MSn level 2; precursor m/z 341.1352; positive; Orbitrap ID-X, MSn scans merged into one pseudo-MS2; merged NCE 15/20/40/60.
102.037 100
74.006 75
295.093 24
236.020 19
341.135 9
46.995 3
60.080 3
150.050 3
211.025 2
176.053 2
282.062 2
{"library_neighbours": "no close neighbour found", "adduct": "[M+H]+", "formula": "C16H24N2O2S2", "fragments": "295.093 C14H19N2OS2+, 236.020 C11H10NOS2+, 102.037 C4H8NS+, 74.006 C2H4NS+, 60.080 C3H10N+, 46.995 CH3S+", "rdbe": "6", "smiles": "CC1CCCc2sc(NC(=S)N(C)CC)c(C(=O)OCC)c21"}
